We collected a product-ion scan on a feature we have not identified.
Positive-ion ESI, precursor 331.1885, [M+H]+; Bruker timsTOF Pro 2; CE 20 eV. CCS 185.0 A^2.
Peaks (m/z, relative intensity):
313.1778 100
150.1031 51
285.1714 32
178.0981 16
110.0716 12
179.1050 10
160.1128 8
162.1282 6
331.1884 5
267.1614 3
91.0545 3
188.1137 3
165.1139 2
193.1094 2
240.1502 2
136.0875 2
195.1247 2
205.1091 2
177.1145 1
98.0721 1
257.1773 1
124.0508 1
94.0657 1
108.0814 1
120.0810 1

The [M+H]+ assignment implies a neutral mass of 331.1885 - 1.0073 = 330.1812 Da.
Against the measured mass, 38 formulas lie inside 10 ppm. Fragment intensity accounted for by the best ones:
C13H23FN6O3 -1.0 ppm, 48%
C8H24ClFN10O +1.6 ppm, 64%
C16H22N6O2 +2.4 ppm, 95%
C12H27FN2O7 +3.0 ppm, 51%
C16H30N2OS2 +3.8 ppm, 55%
Best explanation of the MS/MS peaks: C16H22N6O2 (+2.4 ppm, RDBE 9).
Fragment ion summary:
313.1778 C16H21N6O+, loss of water (H2O)
178.0981 C9H12N3O+, loss of C7H11N3O
150.1031 C8H12N3+, loss of C8H11N3O2
110.0716 C5H8N3+, loss of C11H15N3O2
Putative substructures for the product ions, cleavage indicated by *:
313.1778 *C(Cc1cn(C2CCCN(c3ccn(C)n3)C2=O)nn1)C1CC1
178.0981 *C1CCCN(c2ccn(C)n2)C1=O
110.0716 *CN(*)c1ccn(C)n1
So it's Cn1ccc(N2CCCC(n3cc(CC(O)C4CC4)nn3)C2=O)n1, which fits C16H22N6O2.
